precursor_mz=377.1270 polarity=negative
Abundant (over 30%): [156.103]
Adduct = [M-H]-
Formula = C19H23ClN2O4
Precursor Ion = C19H22ClN2O4-
Fragments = 156.103 C8H14NO2-
Name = 3-{1-[1-(4-chlorophenyl)-2-oxopyrrolidine-3-carbonyl]piperidin-3-yl}propanoic acid
Smiles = O=C(O)CCC1CCCN(C(=O)C2CCN(c3ccc(Cl)cc3)C2=O)C1
Instrument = Bruker timsTOF Pro 2
Collision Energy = 40 eV
Ccs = 201.9
